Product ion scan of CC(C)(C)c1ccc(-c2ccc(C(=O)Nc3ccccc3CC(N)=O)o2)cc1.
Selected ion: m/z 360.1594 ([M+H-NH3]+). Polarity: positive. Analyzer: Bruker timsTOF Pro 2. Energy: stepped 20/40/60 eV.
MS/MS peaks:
227.1071 [100] "C15H15O2+"
171.1171 [42] "C13H15+"
156.0934 [24] "C12H12+"
141.0702 [10]
360.1579 [5] "C23H22NO3+"
132.0448 [4] "C8H6NO+"
172.1140 [3]
